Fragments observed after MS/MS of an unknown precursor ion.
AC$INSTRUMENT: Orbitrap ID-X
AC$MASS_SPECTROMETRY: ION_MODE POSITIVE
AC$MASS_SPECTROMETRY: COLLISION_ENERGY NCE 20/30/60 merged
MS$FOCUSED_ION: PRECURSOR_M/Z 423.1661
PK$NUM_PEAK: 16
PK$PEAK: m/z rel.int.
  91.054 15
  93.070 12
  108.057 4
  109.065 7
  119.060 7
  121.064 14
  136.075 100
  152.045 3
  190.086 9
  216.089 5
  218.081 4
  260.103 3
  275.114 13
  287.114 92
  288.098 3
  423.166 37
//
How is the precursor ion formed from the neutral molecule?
[M+H]+
Formula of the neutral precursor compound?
C22H22N4O5
Structure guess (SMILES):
COc1ccc(N2CC(c3nnc(NC(=O)COc4ccc(C)cc4)o3)CC2=O)cc1
